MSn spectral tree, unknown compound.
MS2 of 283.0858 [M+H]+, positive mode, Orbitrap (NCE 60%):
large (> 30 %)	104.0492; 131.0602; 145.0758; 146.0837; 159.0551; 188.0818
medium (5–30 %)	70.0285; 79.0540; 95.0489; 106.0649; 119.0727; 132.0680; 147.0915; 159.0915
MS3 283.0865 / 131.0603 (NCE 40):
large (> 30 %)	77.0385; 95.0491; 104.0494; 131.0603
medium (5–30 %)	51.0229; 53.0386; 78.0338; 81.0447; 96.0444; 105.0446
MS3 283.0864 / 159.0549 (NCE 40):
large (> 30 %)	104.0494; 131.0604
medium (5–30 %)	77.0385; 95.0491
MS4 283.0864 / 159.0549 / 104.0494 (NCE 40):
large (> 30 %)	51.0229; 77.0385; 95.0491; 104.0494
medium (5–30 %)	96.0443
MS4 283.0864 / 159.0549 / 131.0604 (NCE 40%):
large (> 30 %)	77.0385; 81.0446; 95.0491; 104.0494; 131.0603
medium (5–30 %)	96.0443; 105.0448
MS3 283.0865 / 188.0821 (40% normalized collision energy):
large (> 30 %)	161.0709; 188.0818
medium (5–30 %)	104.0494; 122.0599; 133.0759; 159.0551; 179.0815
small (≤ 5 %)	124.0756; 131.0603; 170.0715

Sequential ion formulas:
C11H15N4O3S+, minus C3H8N2O3S gives C8H7N2+
C11H15N4O3S+, minus CH5NO2S gives C10H10N3O+
1. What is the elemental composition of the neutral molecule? C11H14N4O3S
2. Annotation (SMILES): Cc1c(C(=O)NCCS(N)(=O)=O)ccc2cncn12
